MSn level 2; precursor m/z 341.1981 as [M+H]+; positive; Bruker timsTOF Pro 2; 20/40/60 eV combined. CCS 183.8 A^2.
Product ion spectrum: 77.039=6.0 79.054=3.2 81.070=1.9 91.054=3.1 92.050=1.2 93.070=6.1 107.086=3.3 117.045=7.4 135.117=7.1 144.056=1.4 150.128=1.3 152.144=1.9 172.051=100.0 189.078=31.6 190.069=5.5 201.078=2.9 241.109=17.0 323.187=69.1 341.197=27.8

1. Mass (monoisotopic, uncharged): 340.1899
2. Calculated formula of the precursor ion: C19H25N4O2+
3. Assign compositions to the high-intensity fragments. 323.187 C19H23N4O+, 241.109 C13H13N4O+, 189.078 C9H9N4O+, 172.051 C9H6N3O+, 135.117 C10H15+
4. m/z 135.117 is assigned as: C10H15+
5. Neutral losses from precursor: H2O (water) to 323.187
6. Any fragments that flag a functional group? 77.039 = phenyl
7. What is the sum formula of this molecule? C19H24N4O2
8. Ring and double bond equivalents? 10
9. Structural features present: amide, alcohol, benzene ring, pyrrolidine
10. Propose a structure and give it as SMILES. O=C(c1ncn(-c2ccccc2)n1)N1CCCC1C1CCCCC1O
